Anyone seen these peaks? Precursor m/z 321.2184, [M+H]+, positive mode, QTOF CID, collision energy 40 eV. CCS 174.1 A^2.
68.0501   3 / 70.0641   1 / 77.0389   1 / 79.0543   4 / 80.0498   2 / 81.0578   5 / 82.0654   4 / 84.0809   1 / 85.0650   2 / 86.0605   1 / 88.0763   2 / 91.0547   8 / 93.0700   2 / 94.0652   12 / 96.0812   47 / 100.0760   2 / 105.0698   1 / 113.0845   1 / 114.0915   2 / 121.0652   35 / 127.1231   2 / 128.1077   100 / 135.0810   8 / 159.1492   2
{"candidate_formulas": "C11H28N8OS (+1.4 ppm), C18H28N2O3 (+3.5 ppm), C15H30ClFN4 (-9.9 ppm); 16 CHNOPSFCl formulas within 10 ppm", "formula": "C18H28N2O3", "smiles": "COc1ccccc1CCC(=O)N(C)CC1CC(OC)CN1C", "name": "N-{[(2S,4S)-4-methoxy-1-methylpyrrolidin-2-yl]methyl}-3-(2-methoxyphenyl)-N-methylpropanamide"}
